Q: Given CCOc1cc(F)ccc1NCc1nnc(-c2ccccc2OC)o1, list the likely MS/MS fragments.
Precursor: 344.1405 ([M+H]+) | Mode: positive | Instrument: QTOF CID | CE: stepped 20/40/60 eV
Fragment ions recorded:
* 344.141;17.5 = C18H19FN3O3+
* 177.067;100.0
* 168.083;84.2 = C9H11FNO+
* 153.059;20.6 = C8H8FNO+
* 140.051;26.8 = C7H7FNO+
* 138.036;36.0 = C7H5FNO+
* 135.045;58.7
